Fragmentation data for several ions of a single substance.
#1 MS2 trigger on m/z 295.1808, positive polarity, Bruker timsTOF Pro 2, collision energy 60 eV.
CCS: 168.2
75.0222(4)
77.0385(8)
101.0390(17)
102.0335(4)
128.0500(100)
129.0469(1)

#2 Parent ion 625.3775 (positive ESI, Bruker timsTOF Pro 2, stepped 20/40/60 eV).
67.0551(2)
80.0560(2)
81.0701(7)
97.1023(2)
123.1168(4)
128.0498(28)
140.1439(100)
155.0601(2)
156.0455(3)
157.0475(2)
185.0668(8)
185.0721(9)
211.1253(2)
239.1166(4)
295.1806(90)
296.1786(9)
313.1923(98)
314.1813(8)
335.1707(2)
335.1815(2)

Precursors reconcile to 312.1841 from 295.1808 as [M+H-H2O]+; 312.1851 from 625.3775 as [2M+H]+.
Formula	C19H24N2O2
Fragments	from the [2M+H]+ precursor, 313.1923 C19H25N2O2+, 295.1806 C19H23N2O+, 185.0721 C11H9N2O+, 140.1439 C9H18N+, 128.0498 C9H6N+
Smiles	CC(C)CC1(CO)CCCN1C(=O)c1nccc2ccccc12
